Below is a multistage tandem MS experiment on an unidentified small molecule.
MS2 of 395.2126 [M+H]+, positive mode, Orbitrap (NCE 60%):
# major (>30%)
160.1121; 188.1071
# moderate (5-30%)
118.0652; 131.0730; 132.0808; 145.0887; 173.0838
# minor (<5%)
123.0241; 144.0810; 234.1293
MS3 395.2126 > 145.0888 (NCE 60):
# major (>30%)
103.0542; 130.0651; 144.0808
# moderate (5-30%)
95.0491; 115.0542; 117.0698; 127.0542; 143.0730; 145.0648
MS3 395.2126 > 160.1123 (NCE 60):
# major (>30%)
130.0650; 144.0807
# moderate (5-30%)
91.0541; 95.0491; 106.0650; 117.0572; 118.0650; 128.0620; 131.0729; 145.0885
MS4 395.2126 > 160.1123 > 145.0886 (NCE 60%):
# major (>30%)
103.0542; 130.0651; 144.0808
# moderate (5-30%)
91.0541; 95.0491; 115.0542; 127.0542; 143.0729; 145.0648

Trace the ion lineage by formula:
C24H28FN2O2+ -(C14H17FNO2)-> C10H11N+
C24H28FN2O2+ -(C13H14FNO2)-> C11H14N+ -(CH3)-> C10H11N+
1. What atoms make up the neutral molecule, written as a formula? C24H27FN2O2
2. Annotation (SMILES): CC1(C)C(=O)N(CCN2CCC(C(=O)c3ccc(F)cc3)CC2)c2ccccc21
